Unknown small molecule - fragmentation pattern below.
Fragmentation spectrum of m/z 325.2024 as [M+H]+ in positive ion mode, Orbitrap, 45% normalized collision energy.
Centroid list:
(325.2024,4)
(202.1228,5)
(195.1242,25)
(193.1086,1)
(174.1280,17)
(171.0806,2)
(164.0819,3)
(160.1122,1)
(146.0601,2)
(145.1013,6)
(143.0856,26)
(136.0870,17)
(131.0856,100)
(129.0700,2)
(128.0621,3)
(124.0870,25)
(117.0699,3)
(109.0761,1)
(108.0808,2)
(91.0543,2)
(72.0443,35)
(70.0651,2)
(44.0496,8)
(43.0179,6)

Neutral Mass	324.1950
Precursor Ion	C19H25N4O+
Fragments	195.1242 C9H15N4O+; 143.0856 C11H11+; 131.0856 C10H11+; 124.0870 C6H10N3+; 72.0443 C3H6NO+
Formula	C19H24N4O
Rdbe	10
Groups	amide, benzene ring
Smiles	CN(C(=O)Cn1nnc2c1CCCC2)C1CCCc2ccccc21
